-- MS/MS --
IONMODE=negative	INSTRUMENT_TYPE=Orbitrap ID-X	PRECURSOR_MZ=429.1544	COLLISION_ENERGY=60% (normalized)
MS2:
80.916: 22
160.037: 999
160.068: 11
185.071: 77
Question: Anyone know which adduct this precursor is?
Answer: [M-H]-
Question: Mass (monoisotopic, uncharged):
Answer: 430.1617
Question: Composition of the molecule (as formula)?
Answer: C22H21F3N4O2
Question: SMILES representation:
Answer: c1cc(C)ccc1-c1ccc(=O)n(CCCNC(=O)Nc2cccc(C(F)(F)F)c2)n1
